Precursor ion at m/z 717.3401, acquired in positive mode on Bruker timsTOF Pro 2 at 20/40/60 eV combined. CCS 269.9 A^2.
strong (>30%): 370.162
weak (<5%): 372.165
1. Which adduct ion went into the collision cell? [2M+Na]+
2. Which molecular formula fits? C20H21N5O
